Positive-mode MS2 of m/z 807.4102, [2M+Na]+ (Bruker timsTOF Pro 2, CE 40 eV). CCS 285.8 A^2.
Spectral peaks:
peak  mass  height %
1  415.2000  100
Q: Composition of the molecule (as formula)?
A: C24H28N2O3
Q: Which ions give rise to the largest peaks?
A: 415.2000 C24H28N2NaO3+
